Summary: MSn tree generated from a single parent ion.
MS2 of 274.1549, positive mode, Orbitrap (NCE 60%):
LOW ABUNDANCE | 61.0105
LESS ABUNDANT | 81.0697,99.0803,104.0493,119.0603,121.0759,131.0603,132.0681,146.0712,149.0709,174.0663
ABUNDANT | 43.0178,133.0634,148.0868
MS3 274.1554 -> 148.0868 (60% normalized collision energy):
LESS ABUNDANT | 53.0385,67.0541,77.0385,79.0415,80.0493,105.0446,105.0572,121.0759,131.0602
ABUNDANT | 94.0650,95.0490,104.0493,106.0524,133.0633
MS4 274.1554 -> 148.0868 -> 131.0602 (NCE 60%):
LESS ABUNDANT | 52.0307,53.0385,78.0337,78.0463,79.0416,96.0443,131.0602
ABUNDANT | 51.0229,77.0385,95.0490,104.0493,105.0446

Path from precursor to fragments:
C15H20N3O2+ -(C7H10O2)-> C8H10N3+ -(H3N)-> C8H7N2+
1. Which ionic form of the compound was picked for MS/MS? [M+H]+
2. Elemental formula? C15H19N3O2
3. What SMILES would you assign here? Cc1cc(NC(=O)C2OC(C)CC2C)cc2[nH]ncc12
